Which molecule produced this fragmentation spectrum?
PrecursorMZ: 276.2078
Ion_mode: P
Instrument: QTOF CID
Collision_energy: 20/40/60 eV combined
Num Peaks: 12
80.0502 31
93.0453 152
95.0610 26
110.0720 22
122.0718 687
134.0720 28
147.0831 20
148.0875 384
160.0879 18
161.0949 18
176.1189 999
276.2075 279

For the [M+H]+ case the neutral comes to 276.2078 - 1.0073 = 275.2005 Da.
Q: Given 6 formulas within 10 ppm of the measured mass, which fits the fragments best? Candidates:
C16H25N3O +2.8 ppm, 99%
C14H30NO2P -3.2 ppm, 97%
C15H30ClNO -3.9 ppm, 95%
Candidate C16H25N3O preferred (+2.8 ppm, RDBE 6); candidates such as C14H30NO2P achieve the same coverage only with more heteroatom kinds.
The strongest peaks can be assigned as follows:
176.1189 C10H14N3+, loss of C6H12O
148.0875 C8H10N3+, loss of C8H16O
122.0718 C6H8N3+, loss of C10H18O
93.0453 C5H5N2+, loss of C11H21NO
80.0502 C5H6N+, loss of C11H20N2O
Cleavage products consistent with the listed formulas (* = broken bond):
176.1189 *C1CCN(c2nccc(C)n2)CC1
93.0453 *c1nccc(C)n1
80.0502 *C1CCN(*)CC1
It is 2-[4-(cyclopentylmethoxy)piperidin-1-yl]-4-methylpyrimidine, C16H25N3O; SMILES string Cc1ccnc(N2CCC(OCC3CCCC3)CC2)n1.
